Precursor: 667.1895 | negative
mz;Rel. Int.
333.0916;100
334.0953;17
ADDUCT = [2M-H]-
NEUTRAL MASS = 334.0987
FORMULA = C16H18N2O4S
INSTRUMENT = Bruker timsTOF Pro 2
COLLISION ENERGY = 20 eV
CCS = 236.9
